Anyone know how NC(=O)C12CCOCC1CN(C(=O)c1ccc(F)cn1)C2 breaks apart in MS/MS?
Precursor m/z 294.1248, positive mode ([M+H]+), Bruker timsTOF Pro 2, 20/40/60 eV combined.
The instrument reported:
#m/e, INTENSITY
76.019, 9
81.071, 2
96.025, 100
114.035, 2
124.020, 39
141.046, 2
153.046, 5
153.103, 7
249.104, 86
294.125, 53
